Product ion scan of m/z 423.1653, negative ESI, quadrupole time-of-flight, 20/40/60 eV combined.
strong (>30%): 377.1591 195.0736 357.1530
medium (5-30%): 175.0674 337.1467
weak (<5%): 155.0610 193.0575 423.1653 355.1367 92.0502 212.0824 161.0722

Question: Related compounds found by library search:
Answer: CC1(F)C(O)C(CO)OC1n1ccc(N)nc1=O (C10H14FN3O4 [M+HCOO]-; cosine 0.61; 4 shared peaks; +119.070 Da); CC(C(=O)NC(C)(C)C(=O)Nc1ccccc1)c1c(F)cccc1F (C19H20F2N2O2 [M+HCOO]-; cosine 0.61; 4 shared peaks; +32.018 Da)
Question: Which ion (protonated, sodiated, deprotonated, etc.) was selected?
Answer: [M+HCOO]-
Question: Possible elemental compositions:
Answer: C19H21F3N4O (+0.9 ppm), C11H25F3N6O3S (+2.7 ppm), C14H24F2N6O2S (+5.7 ppm), C20H30Cl2F2 (-5.7 ppm); 86 CHNOPSFCl formulas within 10 ppm
Question: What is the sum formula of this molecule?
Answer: C19H21F3N4O
Question: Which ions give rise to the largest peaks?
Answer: 377.1591 C19H20F3N4O-, 357.1530 C19H19F2N4O-, 195.0736 C10H9F2N2-
Question: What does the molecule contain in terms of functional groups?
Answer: amide; aniline nitrogen; benzene ring; pyrimidine; trifluoromethyl
Question: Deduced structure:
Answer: Cc1nc2c(c(C(F)(F)F)n1)CC(C(=O)NCCNc1ccccc1)CC2
